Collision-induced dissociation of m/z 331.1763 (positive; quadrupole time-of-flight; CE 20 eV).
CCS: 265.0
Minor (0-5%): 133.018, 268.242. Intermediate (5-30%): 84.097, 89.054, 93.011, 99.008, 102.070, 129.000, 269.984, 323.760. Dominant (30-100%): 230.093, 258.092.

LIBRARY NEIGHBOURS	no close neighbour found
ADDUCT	[M+H]+
NEUTRAL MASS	330.1692
FORMULA	C17H22N4O3
PRECURSOR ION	C17H23N4O3+
FRAGMENTS	258.092 C13H12N3O3+, 133.018 C7H3NO2+
RDBE	9
NAME	N-tert-butyl-2-{N-ethyl-1-[3-(pyridin-2-yl)-1,2-oxazol-5-yl]formamido}acetamide
SMILES	CCN(CC(=O)NC(C)(C)C)C(=O)c1cc(-c2ccccn2)no1
